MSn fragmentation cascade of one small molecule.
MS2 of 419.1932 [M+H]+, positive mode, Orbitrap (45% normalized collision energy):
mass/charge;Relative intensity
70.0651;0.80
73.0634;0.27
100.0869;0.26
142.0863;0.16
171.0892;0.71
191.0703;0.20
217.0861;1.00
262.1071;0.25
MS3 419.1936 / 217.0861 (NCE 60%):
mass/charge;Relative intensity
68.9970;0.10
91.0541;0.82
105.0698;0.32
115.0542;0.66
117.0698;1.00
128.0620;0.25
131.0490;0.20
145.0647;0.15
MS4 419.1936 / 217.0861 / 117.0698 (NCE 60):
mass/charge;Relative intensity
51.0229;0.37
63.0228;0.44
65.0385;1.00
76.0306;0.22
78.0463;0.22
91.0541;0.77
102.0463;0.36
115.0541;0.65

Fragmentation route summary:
C20H27N4O6+, minus C7H14N4O3 gives C13H13O3+, minus C4H4O3 gives C9H9+
What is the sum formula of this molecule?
C20H26N4O6
Best-matching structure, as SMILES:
CCc1cc(=O)oc2cc(OC(C)C(=O)NC(CCCN=C(N)N)C(=O)O)ccc12
Give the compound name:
EiM08-08824
